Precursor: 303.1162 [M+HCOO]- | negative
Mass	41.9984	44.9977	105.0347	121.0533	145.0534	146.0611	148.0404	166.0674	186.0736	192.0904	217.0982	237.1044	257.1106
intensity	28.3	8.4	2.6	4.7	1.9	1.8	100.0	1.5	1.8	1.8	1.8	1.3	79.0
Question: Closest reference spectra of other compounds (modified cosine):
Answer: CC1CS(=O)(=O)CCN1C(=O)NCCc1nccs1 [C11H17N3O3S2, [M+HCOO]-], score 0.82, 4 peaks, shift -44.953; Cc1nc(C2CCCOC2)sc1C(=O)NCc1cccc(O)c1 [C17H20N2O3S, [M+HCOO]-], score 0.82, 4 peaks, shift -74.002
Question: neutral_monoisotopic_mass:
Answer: 258.1180
Question: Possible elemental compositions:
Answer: C12H16F2N2O2 (+0.1 ppm), C17H19Cl (+1.8 ppm), C7H17ClF2N6 (+3.4 ppm), C15H18N2S (-4.2 ppm), C15H15FN2O (+4.5 ppm); 8 CHNOPSFCl formulas within 5 ppm
Question: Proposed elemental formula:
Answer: C12H16F2N2O2
Question: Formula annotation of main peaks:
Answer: 257.1106 C12H15F2N2O2-, 148.0404 C8H6NO2-, 121.0533 C7H7NO-, 41.9984 CNO-
Question: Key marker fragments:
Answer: 41.9984 = cyanate
Question: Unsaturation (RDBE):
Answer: 5
Question: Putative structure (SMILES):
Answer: Cc1ccc(NC(=O)C(C)N)cc1OCC(F)F
Question: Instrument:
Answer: Orbitrap ID-X, MSn scans merged into one pseudo-MS2
Question: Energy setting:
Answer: merged NCE 15/20/40/60
